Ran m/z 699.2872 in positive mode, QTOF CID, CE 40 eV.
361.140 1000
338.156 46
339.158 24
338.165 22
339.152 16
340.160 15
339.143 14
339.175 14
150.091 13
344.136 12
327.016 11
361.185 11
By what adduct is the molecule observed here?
[2M+Na]+
Neutral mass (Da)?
338.1491
Deduce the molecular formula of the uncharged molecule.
C17H18N6O2
Proposed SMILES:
N#Cc1cccnc1-n1cc(NC(=O)N2CCC3CCC(O)C32)cn1
